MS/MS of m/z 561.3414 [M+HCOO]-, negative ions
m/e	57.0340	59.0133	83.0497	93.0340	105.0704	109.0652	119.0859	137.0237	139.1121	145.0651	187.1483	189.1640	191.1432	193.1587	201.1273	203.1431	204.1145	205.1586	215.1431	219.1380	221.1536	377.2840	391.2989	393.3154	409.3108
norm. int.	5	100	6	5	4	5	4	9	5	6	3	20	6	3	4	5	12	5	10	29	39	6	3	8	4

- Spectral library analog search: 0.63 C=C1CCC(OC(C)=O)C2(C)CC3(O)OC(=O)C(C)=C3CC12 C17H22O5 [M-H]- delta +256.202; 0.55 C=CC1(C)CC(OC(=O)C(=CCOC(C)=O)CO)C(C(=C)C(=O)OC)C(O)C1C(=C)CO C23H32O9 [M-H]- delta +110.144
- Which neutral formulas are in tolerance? C25H52ClF2N2O2P (+1.7 ppm), C21H45N10O3P (+3.5 ppm), C31H48O6 (-3.7 ppm), C27H45ClN8 (-4.6 ppm); 52 CHNOPSFCl formulas within 5 ppm
- Identify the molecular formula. C31H48O6
- Exercise: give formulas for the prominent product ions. 393.3154 C28H41O-, 221.1536 C14H21O2-, 219.1380 C14H19O2-, 215.1431 C15H19O-, 204.1145 C13H16O2-, 189.1640 C14H21-, 137.0237 C7H5O3-, 59.0133 C2H3O2-
- Anyone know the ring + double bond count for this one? 8
- Compound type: Steroid esters
- Natural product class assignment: Terpenoids / Triterpenoids / Fusidane triterpenoids
- What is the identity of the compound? fusidic acid
- Candidate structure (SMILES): CC(=O)OC1CC2(C)C(CC(O)C3C4(C)CCC(O)C(C)C4CCC32C)C1=C(CCC=C(C)C)C(=O)O
- Which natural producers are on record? Escherichia coli
- Instrument: Orbitrap ID-X
- Energy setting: NCE 60%
